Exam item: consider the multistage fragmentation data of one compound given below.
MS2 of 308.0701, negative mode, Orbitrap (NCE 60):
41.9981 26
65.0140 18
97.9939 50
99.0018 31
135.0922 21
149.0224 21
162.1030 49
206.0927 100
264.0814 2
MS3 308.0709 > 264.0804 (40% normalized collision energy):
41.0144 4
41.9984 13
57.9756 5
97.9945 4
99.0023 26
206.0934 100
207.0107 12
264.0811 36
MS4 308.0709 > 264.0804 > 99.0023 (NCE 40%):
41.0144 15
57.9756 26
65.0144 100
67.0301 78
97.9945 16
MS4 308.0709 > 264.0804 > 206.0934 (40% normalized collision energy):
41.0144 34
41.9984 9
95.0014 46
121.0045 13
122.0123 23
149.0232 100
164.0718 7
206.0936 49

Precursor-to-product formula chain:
C13H14N3O4S- -(CO2)-> C12H14N3O2S- -(C2H2S)-> C10H12N3O2-
{"adduct": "[M-H]-", "formula": "C13H15N3O4S", "smiles": "CC(C)CC(NC(=O)c1cnc2sccn2c1=O)C(=O)O"}
